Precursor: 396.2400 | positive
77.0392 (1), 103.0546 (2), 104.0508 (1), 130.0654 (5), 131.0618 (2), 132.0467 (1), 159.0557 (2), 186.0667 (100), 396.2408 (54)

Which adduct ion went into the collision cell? [M+H]+
Anyone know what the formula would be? C22H29N5O2
Predicted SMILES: N1(C(=O)C2CCN(C(=O)c3cn(C)nc3-c3ccncc3)CC2)CCCC(C)C1
Which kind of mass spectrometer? Bruker timsTOF Pro 2
CE: 20/40/60 eV combined
Collision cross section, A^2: 199.9
